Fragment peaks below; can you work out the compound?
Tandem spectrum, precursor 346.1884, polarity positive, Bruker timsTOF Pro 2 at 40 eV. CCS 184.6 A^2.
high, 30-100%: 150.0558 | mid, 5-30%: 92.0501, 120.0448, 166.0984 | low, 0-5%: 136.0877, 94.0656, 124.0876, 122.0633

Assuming [M+H]+, what neutral mass results? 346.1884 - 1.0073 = 345.1811 Da.
36 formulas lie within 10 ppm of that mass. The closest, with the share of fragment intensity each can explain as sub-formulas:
C14H24FN5O4 -0.3 ppm, 99%
C17H23N5O3 +3.0 ppm, 99%
C14H27N5O3S -6.8 ppm, 100%
Result: C17H23N5O3 (+3.0 ppm, RDBE 9). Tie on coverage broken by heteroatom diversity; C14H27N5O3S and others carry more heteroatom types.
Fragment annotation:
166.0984 C8H12N3O+, loss of C9H12N2O2
150.0558 C8H8NO2+, loss of C9H16N4O
120.0448 C7H6NO+, loss of C10H18N4O2
92.0501 C6H6N+, loss of C11H18N4O3
Fragment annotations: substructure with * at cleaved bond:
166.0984 *CC1OCCC1c1nc(C)n[nH]1
150.0558 *C(=O)c1ccc(C)nc1OC
120.0448 *c1ccc(C)nc1OC
92.0501 *c1ccc(C)nc1*
The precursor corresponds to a C17H23N5O3 species with structure COc1nc(C)ccc1C(=O)N(C)CC1OCCC1c1nc(C)n[nH]1.
Without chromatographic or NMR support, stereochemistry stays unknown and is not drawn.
